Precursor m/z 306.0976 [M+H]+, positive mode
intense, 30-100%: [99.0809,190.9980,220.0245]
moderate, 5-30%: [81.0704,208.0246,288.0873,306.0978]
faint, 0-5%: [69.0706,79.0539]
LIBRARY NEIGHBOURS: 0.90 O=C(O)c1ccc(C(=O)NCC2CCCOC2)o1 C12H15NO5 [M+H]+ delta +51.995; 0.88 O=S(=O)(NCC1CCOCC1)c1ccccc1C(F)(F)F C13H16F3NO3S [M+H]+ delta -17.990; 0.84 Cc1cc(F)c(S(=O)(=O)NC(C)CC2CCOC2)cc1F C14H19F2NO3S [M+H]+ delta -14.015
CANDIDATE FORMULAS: C11H11F4N5O (+1.1 ppm), C13H17F2NO3S (+2.0 ppm), C10H22Cl2FN3S (+2.5 ppm), C12H19NO6S (-9.8 ppm); 47 CHNOPSFCl formulas within 10 ppm
FORMULA: C13H17F2NO3S
FRAGMENTS: 288.0873 C13H16F2NO2S+, 220.0245 C8H8F2NO2S+, 208.0246 C7H8F2NO2S+, 190.9980 C7H5F2O2S+, 99.0809 C6H11O+, 81.0704 C6H9+, 79.0539 C6H7+
SMILES: N(CC1CCOCC1)S(=O)(=O)c1cc(F)c(C)cc1F
NAME: 2,5-difluoro-4-methyl-N-[(oxan-4-yl)methyl]benzene-1-sulfonamide
INSTRUMENT: Bruker timsTOF Pro 2
COLLISION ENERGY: 20 eV
CCS: 162.1
